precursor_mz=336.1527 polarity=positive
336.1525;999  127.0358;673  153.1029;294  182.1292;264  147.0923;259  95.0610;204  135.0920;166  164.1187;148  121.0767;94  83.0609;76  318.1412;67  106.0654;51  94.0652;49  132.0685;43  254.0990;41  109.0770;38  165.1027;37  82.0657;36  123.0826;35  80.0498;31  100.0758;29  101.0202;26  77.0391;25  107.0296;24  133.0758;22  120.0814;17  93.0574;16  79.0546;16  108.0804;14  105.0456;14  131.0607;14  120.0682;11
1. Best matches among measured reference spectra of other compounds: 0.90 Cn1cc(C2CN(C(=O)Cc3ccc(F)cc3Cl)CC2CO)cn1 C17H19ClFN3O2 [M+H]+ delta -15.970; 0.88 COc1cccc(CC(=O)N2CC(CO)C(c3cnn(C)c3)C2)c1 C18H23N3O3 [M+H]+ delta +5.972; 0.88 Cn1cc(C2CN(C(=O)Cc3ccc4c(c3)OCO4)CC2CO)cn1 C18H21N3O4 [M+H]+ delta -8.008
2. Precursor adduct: [M+H]+
3. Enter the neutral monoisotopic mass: 335.1445
4. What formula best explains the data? C17H19F2N3O2
5. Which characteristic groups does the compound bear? amide; alcohol; benzene ring; pyrrolidine; pyrazole; aryl fluoride
6. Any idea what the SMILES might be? Cn1cc(C2CN(C(=O)Cc3cc(F)ccc3F)CC2CO)cn1
7. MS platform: Bruker timsTOF Pro 2
8. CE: stepped 20/40/60 eV
9. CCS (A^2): 179.0
